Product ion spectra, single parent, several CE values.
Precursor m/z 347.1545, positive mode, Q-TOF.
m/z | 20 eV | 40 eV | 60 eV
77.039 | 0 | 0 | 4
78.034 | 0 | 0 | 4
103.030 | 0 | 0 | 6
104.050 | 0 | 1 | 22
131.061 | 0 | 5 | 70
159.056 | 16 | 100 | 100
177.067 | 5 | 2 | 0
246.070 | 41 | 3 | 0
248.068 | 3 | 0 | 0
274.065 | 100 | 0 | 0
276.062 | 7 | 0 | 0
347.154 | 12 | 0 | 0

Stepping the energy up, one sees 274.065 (C13H12N3O2S+) lose its lead to 159.056 (C9H7N2O+).
adduct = [M+H]+
fragments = 274.065 C13H12N3O2S+; 246.070 C12H12N3OS+; 159.056 C9H7N2O+; 131.061 C8H7N2+
formula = C17H22N4O2S
name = N-(butan-2-yl)-3-{5-methylimidazo[1,2-a]pyridine-2-carbonyl}-1,3-thiazolidine-4-carboxamide
smiles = c12cccc(C)n1cc(C(=O)N1CSCC1C(=O)NC(C)CC)n2
